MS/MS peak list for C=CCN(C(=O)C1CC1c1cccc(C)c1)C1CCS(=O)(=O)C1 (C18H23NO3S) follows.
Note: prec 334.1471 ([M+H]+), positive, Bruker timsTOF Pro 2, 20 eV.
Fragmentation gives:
# high (30-100%)
159.0812 [C11H11O+]
# mid (5-30%)
131.0857 [C10H11+], 141.0704 [C11H9+], 176.0746 [C7H14NO2S+]
# low (0-5%)
144.0579 [C10H8O+]
